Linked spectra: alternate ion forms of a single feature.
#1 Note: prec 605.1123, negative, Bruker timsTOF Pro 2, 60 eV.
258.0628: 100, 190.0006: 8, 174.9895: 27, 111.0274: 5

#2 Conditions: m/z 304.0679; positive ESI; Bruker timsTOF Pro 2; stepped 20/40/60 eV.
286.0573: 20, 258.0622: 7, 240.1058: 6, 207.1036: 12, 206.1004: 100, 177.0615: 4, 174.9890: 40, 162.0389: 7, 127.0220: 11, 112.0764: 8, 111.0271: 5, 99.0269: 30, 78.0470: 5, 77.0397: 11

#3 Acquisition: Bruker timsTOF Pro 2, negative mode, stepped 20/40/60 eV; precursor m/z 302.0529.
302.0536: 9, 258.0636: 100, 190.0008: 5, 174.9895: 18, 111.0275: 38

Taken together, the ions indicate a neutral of 303.0598 from 605.1123 as [2M-H]-, 303.0606 from 304.0679 as [M+H]+, 303.0602 from 302.0529 as [M-H]-.
Formula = C12H17NO4S2
Fragments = from the [M+H]+ precursor, 286.0573 C12H16NO3S2+; 174.9890 C6H7O2S2+; 112.0764 C6H10NO+; 99.0269 C5H7S+; 77.0397 C6H5+
Smiles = CCc1ccc(S(=O)(=O)N2CC(C)C(C(=O)O)C2)s1
